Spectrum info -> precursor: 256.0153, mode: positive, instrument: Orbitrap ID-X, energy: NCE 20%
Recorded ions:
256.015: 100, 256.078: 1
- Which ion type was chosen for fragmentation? [M+H]+
- Neutral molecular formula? C9H7Cl2N5
